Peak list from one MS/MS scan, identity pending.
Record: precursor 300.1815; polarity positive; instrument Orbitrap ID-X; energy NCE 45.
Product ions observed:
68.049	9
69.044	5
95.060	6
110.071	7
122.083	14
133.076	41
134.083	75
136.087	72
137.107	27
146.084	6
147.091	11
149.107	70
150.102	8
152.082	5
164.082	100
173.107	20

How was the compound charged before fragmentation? [M+H]+. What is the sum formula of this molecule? C16H21N5O. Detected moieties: amide, aniline nitrogen, benzene ring. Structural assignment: Cc1nc2n(n1)CC(C(=O)Nc1ccccc1N(C)C)CC2.
